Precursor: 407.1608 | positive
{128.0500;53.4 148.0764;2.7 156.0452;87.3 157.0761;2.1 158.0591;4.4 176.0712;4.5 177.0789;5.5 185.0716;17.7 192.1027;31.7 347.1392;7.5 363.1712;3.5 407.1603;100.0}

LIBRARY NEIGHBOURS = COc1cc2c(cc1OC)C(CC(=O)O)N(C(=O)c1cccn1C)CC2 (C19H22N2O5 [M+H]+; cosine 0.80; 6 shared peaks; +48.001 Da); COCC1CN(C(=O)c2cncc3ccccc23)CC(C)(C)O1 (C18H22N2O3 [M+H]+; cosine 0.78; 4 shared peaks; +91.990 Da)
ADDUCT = [M+H]+
CANDIDATE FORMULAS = C23H22N2O5 (+1.6 ppm), C23H23ClN4O (-6.2 ppm), C12H22N8O8 (-6.2 ppm), C22H25F2O3P (+6.4 ppm); 161 CHNOPSFCl formulas within 10 ppm
FORMULA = C23H22N2O5
PRECURSOR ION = C23H23N2O5+
FRAGMENTS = 192.1027 C11H14NO2+, 156.0452 C10H6NO+, 128.0500 C9H6N+
GROUPS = carboxylic acid, amide, methoxy, benzene ring, pyridine
SMILES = COc1cc2c(cc1OC)C(CC(=O)O)N(C(=O)c1cncc3ccccc13)CC2
NAME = 2-[2-(isoquinoline-4-carbonyl)-6,7-dimethoxy-1,2,3,4-tetrahydroisoquinolin-1-yl]acetic acid
INSTRUMENT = Bruker timsTOF Pro 2
COLLISION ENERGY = stepped 20/40/60 eV
CCS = 196.4
